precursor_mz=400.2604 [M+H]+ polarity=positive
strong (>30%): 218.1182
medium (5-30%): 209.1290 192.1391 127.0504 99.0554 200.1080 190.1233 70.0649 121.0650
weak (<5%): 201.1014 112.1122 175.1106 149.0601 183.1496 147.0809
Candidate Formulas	C16H39ClN5O2P (+0.3 ppm), C23H33N3O3 (+2.3 ppm), C20H35ClFN5 (-8.5 ppm); 45 CHNOPSFCl formulas within 10 ppm
Formula	C23H33N3O3
Fragments	218.1182 C13H16NO2+, 209.1290 C11H17N2O2+, 192.1391 C12H18NO+
Smiles	COc1cccc(CC2CCCN2C(=O)NC2CCN(C3CCCCC3)C2=O)c1
Instrument	Bruker timsTOF Pro 2
Collision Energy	40 eV
Ccs	199.0
